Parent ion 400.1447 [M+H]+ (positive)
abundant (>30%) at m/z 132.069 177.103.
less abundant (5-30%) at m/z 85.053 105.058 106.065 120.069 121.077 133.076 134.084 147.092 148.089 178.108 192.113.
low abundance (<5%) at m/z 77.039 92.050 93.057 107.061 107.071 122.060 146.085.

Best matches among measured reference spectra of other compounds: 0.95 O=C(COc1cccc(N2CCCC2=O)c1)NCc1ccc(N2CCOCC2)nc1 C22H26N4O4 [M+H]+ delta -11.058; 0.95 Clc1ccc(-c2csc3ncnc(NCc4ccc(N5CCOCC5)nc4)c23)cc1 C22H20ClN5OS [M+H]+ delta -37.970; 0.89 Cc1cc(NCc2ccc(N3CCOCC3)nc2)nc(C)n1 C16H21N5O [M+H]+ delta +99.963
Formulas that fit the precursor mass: C19H21N5O3S (+2.3 ppm), C15H26FNO8S (+2.8 ppm), C18H26ClF4NS (-9.1 ppm); 131 CHNOPSFCl formulas within 10 ppm
What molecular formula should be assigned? C19H21N5O3S
Which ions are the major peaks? 192.113 C10H14N3O+; 177.103 C10H13N2O+; 147.092 C9H11N2+; 134.084 C8H10N2+; 133.076 C8H9N2+; 132.069 C8H8N2+; 120.069 C7H8N2+; 105.058 C7H7N+
Which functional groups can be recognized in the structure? amide, pyridine, morpholine, thiophene
Enter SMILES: O=C(CCc1nc(-c2ccsc2)no1)NCc1ccc(N2CCOCC2)nc1
Instrument: Bruker timsTOF Pro 2
Collision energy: 60 eV
CCS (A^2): 185.8
